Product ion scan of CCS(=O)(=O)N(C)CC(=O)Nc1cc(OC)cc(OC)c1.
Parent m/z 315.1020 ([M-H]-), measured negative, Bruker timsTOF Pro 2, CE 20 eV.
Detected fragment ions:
93.002 7.1% "C2H5O2S-" / 98.061 2.8% / 152.072 3.0% "C8H10NO2-" / 162.023 13.7% "C5H8NO3S-" / 223.109 100.0% "C11H15N2O3-" / 315.103 9.3% "C13H19N2O5S-"
CCS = 175.4
